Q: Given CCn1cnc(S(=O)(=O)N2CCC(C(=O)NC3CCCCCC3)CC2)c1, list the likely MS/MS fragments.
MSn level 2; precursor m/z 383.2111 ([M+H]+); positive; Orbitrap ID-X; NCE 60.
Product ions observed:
242.0961   20 [C10H16N3O2S+], 188.0489   79 [C6H10N3O2S+], 177.0329   100,
145.0430   13 [C5H9N2OS+], 143.0273   14 [C5H7N2OS+], 127.0323   16,
82.0649   16 [C5H8N+], 67.0540   10 [C5H7+]
